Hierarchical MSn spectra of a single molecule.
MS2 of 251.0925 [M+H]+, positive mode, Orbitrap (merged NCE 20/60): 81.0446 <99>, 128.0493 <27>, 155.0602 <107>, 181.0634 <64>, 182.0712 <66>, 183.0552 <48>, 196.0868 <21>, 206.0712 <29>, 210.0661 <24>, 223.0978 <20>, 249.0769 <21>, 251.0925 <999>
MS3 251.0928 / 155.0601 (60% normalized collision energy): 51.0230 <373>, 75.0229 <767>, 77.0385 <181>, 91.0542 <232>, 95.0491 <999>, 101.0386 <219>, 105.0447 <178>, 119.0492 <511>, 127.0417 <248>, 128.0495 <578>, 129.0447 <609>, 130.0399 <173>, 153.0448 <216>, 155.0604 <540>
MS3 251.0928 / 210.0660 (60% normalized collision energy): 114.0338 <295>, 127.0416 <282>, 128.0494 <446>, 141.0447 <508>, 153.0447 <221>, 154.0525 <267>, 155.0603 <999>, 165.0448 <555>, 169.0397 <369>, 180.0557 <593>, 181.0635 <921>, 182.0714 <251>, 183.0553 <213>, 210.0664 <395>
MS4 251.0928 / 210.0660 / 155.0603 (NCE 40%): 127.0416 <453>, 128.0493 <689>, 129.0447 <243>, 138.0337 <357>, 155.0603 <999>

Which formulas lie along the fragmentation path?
C14H11N4O+, minus C2H3N gives C12H8N3O+, minus C2HNO gives C10H7N2+
Elemental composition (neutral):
C14H10N4O
So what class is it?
Pyridines and derivatives / Bipyridines and oligopyridines
Any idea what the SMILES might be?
Cc1[nH]c(=O)c(C#N)cc1-c1ccc2nccn2c1
Structure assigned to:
Olprinone
